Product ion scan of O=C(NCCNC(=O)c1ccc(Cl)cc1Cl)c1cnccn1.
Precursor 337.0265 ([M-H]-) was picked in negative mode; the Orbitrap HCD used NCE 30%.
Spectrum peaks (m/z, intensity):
Abundant (>30%): 41.9980
Less abundant (5-30%): 144.9610, 191.0566
Low abundance (<5%): 122.0353, 337.0261
